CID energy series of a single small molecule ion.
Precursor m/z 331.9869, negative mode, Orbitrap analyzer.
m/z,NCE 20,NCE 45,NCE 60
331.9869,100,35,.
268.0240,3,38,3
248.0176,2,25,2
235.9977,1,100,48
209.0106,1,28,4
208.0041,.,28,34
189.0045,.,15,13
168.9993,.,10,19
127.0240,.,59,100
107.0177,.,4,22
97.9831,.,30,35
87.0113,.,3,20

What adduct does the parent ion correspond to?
[M-H]-
Identify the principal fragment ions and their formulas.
97.9831 C4H2OS-, 87.0113 C6HN-
Neutral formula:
C12H9F2NO4S2
Inferred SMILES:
C(=O)(OC)c1sccc1S(=O)(=O)Nc1cc(F)ccc1F
